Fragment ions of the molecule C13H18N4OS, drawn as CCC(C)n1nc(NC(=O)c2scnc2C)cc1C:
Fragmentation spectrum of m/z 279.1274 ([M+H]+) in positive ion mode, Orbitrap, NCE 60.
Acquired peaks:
205.055:55[C9H9N4S+] 126.001:100[C5H4NOS+] 124.050:56[C5H6N3O+] 100.021:67[C4H6NS+] 98.006:21[C4H4NS+] 96.055:10[C4H6N3+] 73.010:10 70.995:11
